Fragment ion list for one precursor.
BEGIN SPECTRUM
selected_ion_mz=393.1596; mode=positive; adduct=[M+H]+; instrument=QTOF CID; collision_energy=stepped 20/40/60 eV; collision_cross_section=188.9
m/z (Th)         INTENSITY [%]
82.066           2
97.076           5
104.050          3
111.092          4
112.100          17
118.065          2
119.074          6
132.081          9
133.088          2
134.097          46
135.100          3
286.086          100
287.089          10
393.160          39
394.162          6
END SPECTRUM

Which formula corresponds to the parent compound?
C18H24N4O4S
Q: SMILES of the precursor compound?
CN(CCN1CCN(S(=O)(=O)c2ccc(C(N)=O)o2)CC1)c1ccccc1
Structure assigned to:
5-[(4-{2-[methyl(phenyl)amino]ethyl}piperazin-1-yl)sulfonyl]furan-2-carboxamide
